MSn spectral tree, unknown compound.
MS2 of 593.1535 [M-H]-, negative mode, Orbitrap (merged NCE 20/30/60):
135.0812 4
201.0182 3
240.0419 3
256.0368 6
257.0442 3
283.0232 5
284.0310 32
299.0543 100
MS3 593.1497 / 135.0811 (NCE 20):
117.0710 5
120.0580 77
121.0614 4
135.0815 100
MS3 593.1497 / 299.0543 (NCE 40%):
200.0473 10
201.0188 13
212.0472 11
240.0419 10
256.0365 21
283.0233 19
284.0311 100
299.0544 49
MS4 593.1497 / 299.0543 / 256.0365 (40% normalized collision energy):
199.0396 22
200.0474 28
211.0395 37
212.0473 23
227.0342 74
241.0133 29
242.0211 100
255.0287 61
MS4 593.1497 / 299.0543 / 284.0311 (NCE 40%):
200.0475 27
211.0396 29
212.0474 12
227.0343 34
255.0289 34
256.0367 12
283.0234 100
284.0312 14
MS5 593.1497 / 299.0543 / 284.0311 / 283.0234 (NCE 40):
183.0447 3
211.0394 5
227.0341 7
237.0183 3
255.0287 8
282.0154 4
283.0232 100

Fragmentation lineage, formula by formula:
C27H29O15-, minus C11H18O9 gives C16H11O6-, minus C2H3O gives C14H8O5-
C27H29O15-, minus C11H18O9 gives C16H11O6-, minus CH3 gives C15H8O6-, minus H gives C15H7O6-
Suggest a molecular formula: C27H30O15
Chemical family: Coumarin glycosides
Predicted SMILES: COc1cc(OC2OC(COC3OCC(O)(CO)C3O)C(O)C(O)C2O)c2c(-c3ccc(O)c(O)c3)cc(=O)oc2c1
